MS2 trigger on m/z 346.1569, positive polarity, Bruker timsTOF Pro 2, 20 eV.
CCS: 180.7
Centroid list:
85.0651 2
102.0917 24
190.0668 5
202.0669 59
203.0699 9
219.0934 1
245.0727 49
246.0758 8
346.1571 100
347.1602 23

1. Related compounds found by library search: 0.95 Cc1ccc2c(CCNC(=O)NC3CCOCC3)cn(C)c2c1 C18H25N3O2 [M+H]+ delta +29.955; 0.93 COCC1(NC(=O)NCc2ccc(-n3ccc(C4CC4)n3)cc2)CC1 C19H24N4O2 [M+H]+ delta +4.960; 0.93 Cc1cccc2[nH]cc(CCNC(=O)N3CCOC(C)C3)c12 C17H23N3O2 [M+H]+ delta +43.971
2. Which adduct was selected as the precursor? [M+H]+
3. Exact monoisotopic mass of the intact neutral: 345.1489
4. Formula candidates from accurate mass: C12H26Cl2FN5O (-0.6 ppm), C18H20FN3O3 (+2.2 ppm), C17H25ClFNO3 (-3.1 ppm); 59 CHNOPSFCl formulas within 10 ppm
5. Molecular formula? C18H20FN3O3
6. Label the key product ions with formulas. 245.0727 C13H10FN2O2+, 202.0669 C12H9FNO+, 102.0917 C5H12NO+
7. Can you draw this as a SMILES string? O=C(NCc1ccc(Oc2ccc(F)cc2)nc1)NCC1CCOC1
